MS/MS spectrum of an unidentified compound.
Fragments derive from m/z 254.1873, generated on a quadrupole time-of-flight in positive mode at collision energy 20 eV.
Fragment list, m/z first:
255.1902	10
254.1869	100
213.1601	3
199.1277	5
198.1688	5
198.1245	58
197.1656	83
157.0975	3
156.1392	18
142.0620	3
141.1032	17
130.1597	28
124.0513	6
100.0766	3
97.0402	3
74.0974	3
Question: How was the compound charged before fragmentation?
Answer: [M+H]+
Question: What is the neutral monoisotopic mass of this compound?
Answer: 253.1790
Question: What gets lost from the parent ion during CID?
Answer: C4H8 (butene) to 198.1245
Question: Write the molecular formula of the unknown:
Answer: C13H23N3O2
Question: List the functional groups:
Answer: amide
Question: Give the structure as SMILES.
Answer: C(=O)(Cc1nonc1C)N(CCCC)CCCC
Question: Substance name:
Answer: N,N-dibutyl-2-(4-methyl-1,2,5-oxadiazol-3-yl)acetamide
